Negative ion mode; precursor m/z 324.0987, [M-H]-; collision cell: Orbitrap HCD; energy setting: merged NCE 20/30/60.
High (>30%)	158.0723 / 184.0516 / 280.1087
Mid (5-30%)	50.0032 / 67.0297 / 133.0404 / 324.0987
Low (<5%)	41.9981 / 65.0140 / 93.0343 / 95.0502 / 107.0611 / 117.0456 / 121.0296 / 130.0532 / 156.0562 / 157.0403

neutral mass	325.1063
precursor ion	C17H14N3O4-
neutral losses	CO2 (carbon dioxide) to 280.1087
formula	C17H15N3O4
rdbe	12
smiles	Cc1ccc(CC(=O)Nc2cccc(-n3ccc(C(=O)O)n3)c2)o1
